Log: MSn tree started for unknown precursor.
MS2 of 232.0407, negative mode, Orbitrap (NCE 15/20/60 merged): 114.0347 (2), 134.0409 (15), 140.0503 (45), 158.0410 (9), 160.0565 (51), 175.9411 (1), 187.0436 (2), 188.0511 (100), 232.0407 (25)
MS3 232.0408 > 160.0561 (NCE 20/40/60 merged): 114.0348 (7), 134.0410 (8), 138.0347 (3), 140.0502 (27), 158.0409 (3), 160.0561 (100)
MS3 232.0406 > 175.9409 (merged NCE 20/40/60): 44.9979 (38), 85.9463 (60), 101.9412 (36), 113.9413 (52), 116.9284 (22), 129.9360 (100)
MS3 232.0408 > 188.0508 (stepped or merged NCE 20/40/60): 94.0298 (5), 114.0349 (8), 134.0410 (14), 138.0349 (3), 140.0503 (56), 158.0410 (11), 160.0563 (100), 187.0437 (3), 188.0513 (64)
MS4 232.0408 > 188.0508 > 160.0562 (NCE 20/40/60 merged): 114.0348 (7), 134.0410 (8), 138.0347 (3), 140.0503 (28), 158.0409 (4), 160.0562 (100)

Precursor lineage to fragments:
C12H7FNO3- -(C2O3)-> C10H7FN-
C12H7FNO3- -(CO2)-> C11H7FNO- -(CO)-> C10H7FN-
1. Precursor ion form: [M-H]-
2. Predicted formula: C12H8FNO3
3. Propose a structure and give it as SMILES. O=C(O)c1ccc(=O)n(-c2cccc(F)c2)c1
